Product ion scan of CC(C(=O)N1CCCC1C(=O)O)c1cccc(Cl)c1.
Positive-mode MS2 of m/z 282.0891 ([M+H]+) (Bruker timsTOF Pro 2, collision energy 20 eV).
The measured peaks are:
(70.065 0.31) (C4H8N+)|(116.071 1.00) (C5H10NO2+)|(139.031 0.62) (C8H8Cl+)|(236.084 0.13) (C13H15ClNO+)|(282.090 0.11) (C14H17ClNO3+).
